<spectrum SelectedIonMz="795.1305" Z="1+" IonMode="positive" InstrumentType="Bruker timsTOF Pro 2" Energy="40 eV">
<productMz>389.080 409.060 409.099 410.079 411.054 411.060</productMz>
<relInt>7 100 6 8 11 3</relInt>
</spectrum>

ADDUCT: [2M+Na]+
FORMULA: C19H16Cl2N4O
